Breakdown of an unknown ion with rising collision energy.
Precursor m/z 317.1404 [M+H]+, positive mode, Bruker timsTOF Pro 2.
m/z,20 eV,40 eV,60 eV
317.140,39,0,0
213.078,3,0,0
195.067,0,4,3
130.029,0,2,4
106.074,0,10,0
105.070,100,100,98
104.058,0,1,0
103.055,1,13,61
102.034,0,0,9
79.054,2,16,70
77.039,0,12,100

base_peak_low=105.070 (C8H9+); base_peak_high=77.039 (C6H5+)
Question: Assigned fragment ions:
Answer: 105.070 C8H9+, 103.055 C8H7+, 79.054 C6H7+, 77.039 C6H5+
Question: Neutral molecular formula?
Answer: C19H16N4O
Question: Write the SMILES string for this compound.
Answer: N#Cc1cccc(C(=O)Nc2ccnn2CCc2ccccc2)c1
